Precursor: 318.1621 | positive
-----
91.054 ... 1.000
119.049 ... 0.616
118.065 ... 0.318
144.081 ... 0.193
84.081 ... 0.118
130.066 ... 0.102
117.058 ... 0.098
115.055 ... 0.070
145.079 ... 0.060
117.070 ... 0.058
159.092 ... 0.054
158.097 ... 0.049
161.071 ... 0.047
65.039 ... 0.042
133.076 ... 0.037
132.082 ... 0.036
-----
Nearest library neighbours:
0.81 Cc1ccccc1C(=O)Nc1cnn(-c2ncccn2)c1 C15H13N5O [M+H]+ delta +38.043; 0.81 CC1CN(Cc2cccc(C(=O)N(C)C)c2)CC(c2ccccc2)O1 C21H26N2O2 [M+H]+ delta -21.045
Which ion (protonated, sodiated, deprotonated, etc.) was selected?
[M+H]+
What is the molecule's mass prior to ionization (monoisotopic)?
317.1540
Which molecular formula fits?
C17H20FN3O2
Parent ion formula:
C17H21FN3O2+
What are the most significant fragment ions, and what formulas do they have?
161.071 C9H9N2O+, 159.092 C10H11N2+, 158.097 C8H13FNO+, 130.066 C6H9FNO+, 119.049 C8H7O+, 118.065 C8H8N+, 91.054 C7H7+, 84.081 C5H10N+
Annotation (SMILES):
Cc1ccc(-c2nnc(CCC(=O)N3CCC(C)(F)C3)o2)cc1
Instrument:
Bruker timsTOF Pro 2
Which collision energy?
60 eV
CCS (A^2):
179.4
